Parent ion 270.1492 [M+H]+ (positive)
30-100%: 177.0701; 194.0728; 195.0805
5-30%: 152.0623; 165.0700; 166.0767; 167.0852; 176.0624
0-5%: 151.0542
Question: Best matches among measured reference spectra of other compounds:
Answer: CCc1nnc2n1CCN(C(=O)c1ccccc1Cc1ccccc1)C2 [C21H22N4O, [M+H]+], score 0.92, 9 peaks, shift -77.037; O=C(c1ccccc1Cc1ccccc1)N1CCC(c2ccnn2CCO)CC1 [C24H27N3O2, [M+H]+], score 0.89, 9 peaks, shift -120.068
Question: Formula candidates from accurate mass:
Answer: C17H19NO2 (+1.3 ppm), C7H17F2N7O2 (+2.8 ppm), C11H21F2NO4 (-7.2 ppm), C10H24FN3S2 (+8.8 ppm), C11H24ClNO4 (+9.4 ppm); 17 CHNOPSFCl formulas within 10 ppm
Question: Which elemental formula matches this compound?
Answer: C17H19NO2
Question: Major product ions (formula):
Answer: 195.0805 C14H11O+, 194.0728 C14H10O+, 177.0701 C14H9+
Question: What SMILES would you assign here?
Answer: C(C)(O)CNC(=O)c1ccccc1Cc1ccccc1
Question: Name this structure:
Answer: 2-benzyl-N-(2-hydroxypropyl)benzamide
Question: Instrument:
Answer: Bruker timsTOF Pro 2
Question: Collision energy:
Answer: 40 eV
Question: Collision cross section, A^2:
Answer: 159.2
